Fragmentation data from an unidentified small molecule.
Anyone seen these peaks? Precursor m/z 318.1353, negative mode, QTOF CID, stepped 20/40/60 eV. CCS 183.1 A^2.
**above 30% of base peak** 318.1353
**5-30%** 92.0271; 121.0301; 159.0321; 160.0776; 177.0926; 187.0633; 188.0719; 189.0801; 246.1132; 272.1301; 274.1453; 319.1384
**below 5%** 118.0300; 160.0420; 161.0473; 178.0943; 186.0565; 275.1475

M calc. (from [M-H]-): 318.1353 + 1.0073 = 319.1426 Da
Only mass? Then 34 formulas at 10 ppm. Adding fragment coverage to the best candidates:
C17H21NO5 +1.9 ppm, 87%
C11H22N5O4P +5.1 ppm, 68%
C15H18FN5O2 -5.9 ppm, 76%
C10H18FN7O4 +6.7 ppm, 75%
The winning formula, C17H21NO5, shows a +1.9 ppm deviation and RDBE 8.
Here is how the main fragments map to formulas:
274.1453 C16H20NO3-, loss of carbon dioxide (CO2)
189.0801 C11H11NO2-, loss of C6H9O3
177.0926 C11H13O2-, loss of C6H7NO3
160.0776 C10H10NO-, loss of C7H10O4
92.0271 C6H4O-, loss of C11H16NO4
The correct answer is (2R)-1-{4-[(oxolan-2-yl)methoxy]benzoyl}pyrrolidine-2-carboxylic acid, C17H21NO5, SMILES O=C(O)C1CCCN1C(=O)c1ccc(OCC2CCCO2)cc1.
